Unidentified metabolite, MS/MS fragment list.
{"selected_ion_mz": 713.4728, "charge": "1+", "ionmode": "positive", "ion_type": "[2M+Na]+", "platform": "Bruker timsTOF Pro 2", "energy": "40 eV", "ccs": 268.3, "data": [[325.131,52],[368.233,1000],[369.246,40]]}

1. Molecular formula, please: C20H31N3O2
2. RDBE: 7
3. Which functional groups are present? amide, methoxy, tertiary amine, aniline nitrogen, benzene ring, piperidine, piperazine
4. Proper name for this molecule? 1-[4-(methoxymethyl)piperidin-1-yl]-3-(4-phenylpiperazin-1-yl)propan-1-one
5. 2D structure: COCC1CCN(C(=O)CCN2CCN(c3ccccc3)CC2)CC1
